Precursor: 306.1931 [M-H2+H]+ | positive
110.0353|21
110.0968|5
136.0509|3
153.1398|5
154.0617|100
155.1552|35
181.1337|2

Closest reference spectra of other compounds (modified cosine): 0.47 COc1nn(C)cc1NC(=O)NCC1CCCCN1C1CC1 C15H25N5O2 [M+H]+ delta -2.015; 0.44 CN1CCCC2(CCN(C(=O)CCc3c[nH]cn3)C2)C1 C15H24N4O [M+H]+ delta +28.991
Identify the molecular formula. C15H25N5O2
Composition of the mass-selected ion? C15H24N5O2+
Identify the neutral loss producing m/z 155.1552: C6H5N3O2
Ring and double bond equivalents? 6
What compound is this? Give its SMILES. CN1CC2(C)CN(C(=O)c3cnn(CCO)c3N)CC2(C)C1
MS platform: Bruker timsTOF Pro 2
Collision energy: 40 eV
CCS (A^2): 168.8
